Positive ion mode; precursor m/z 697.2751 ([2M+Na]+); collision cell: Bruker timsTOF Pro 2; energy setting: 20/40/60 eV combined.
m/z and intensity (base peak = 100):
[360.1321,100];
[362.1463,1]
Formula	C19H19N3O3
Fragments	360.1321 C19H19N3NaO3+
Rdbe	12
